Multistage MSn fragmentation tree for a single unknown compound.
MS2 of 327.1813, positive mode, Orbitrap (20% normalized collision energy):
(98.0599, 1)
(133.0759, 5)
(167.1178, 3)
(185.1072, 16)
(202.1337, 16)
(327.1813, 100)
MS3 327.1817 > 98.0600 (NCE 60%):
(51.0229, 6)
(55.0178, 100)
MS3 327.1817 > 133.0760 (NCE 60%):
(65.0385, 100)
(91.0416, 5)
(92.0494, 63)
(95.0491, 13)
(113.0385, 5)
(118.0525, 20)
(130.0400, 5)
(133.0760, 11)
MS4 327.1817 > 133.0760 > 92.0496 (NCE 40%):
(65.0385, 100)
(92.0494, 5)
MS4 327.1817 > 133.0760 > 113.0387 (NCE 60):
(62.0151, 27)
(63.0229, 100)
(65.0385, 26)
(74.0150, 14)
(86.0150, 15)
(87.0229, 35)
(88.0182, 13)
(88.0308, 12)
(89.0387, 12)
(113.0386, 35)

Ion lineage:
C18H23N4O2+ -(C13H15N3O)-> C5H8NO+
C18H23N4O2+ -(C10H14N2O2)-> C8H9N2+ -(C2H3N)-> C6H6N+
1. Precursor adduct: [M+H]+
2. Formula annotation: C18H22N4O2
3. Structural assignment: Cn1c(C2CCCN2C(=O)C2CCCC(=O)N2)nc2ccccc21
